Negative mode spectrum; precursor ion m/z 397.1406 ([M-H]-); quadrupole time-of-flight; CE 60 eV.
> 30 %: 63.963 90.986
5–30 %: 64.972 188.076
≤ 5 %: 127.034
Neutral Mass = 398.1476
Candidate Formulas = C9H20ClF5N10 (-0.6 ppm), C19H24F2N2O3S (+0.8 ppm), C21H28ClFO2S (-1.0 ppm), C13H27ClN6O4S (-6.1 ppm); 142 CHNOPSFCl formulas within 10 ppm
Formula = C19H24F2N2O3S
Fragments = 90.986 C2H3O2S-; 64.972 HO2S-; 63.963 O2S-
Rdbe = 8
Smiles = O=C(NC1CCCc2c(F)cc(F)cc21)N1CCC2(CCC2)S(=O)(=O)CC1
